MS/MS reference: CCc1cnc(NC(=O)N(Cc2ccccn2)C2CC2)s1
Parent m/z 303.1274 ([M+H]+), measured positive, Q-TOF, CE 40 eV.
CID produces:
strong (>30%): 155.028 [C6H7N2OS+]
medium (5-30%): 92.050 [C6H6N+] 93.058 [C6H7N+] 132.081 [C9H10N+] 149.108 [C9H13N2+] 175.088 [C10H11N2O+]
weak (<5%): 94.066 [C6H8N+] 117.060 126.997 [C4H3N2OS+]
